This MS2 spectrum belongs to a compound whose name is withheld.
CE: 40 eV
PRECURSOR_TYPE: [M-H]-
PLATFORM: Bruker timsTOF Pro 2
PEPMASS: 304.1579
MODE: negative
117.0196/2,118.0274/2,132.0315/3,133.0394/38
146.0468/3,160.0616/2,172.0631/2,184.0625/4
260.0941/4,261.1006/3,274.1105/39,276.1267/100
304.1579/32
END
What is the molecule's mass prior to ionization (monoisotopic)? 305.1640
Top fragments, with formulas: 276.1267 C16H14N5-; 274.1105 C16H12N5-; 260.0941 C15H10N5-; 184.0625 C9H6N5-; 133.0394 C5H3N5-
Annotate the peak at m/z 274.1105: C16H12N5-
List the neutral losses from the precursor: C2H4 (ethylene) to 276.1267
Chemical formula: C18H19N5
Total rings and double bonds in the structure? 12
Proposed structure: c12ncnc(N3CC(c4ccccc4)C4(CCC4)C3)c1[nH]cn2
Title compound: 6-{8-phenyl-6-azaspiro[3.4]octan-6-yl}-7H-purine
